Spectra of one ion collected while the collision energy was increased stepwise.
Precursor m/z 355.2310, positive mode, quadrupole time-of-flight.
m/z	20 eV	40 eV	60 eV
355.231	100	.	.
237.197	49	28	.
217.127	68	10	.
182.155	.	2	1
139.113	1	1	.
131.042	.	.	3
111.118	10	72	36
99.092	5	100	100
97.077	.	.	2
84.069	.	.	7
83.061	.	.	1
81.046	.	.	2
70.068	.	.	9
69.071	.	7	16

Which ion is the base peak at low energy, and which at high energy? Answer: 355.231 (C18H29F2N4O+) and 99.092 (C5H11N2+), respectively.
Precursor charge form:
[M+H]+
Key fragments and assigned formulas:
237.197 C14H25N2O+; 217.127 C9H15F2N4+; 111.118 C8H15+; 99.092 C5H11N2+; 69.071 C5H9+
Proposed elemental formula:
C18H28F2N4O
Which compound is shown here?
1-{[1-(difluoromethyl)-1H-imidazol-2-yl]methyl}-4-(2,2-dimethylcyclohexanecarbonyl)piperazine
Annotation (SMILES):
CC1(C)CCCCC1C(=O)N1CCN(Cc2nccn2C(F)F)CC1
